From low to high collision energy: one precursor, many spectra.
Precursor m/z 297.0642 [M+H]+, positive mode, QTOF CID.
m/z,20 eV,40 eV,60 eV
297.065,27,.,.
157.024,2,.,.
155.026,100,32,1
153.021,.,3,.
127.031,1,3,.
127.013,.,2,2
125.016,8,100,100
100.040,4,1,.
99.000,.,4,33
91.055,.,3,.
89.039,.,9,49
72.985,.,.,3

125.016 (C7H6Cl+) becomes the base peak at high energy, while 155.026 (C8H8ClO+) holds that role at low energy.
Question: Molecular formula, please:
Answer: C13H13ClN2O4
Question: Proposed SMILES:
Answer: COc1cc(Cl)ccc1CNC(=O)c1cc(=O)n(C)o1
